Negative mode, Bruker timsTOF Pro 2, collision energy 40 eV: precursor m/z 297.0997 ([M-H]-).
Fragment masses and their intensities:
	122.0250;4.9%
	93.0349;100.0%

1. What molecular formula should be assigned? C15H14N4O3
2. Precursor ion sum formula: C15H13N4O3-
3. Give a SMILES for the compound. O=C(NCc1c[nH]nn1)c1occc1COc1ccccc1
